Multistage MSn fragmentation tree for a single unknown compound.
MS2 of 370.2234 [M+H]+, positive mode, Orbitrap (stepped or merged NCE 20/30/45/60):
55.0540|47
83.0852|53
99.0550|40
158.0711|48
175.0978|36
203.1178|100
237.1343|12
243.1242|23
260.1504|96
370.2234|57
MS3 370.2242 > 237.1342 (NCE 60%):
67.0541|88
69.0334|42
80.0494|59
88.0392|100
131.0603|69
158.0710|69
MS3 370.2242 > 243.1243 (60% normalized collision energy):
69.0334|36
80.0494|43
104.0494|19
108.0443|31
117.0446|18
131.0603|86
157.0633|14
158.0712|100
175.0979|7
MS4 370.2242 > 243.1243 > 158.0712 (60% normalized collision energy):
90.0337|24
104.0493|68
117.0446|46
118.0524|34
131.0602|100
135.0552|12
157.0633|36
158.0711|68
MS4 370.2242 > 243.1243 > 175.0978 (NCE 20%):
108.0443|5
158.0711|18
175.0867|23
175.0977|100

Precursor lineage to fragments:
C20H28N5O2+ -(C7H13NO)-> C13H15N4O+ -(C4H7NO)-> C9H8N3+
C20H28N5O2+ -(C7H13NO)-> C13H15N4O+ -(C4H4O)-> C9H11N4+
FORMULA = C20H27N5O2
SMILES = CC(CC(=O)NCc1cccnc1-n1ccnc1)NC(=O)C1CCCCC1
